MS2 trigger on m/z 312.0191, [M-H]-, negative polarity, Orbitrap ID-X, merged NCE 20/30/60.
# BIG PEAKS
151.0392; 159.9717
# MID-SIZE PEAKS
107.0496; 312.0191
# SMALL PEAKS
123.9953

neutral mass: 313.0272
candidate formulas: C12H11NO7S (+2.4 ppm), C14H13Cl2NO3 (-2.8 ppm), C15H8ClN3O3 (+3.1 ppm), C13H4F5N3O (-3.4 ppm); 32 CHNOPSFCl formulas within 5 ppm
formula: C14H13Cl2NO3
precursor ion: C14H12Cl2NO3-
fragments: 123.9953 C6H3ClN-, 107.0496 C7H7O-
smiles: O=C(O)C1CC=CCC1C(=O)Nc1cc(Cl)ccc1Cl
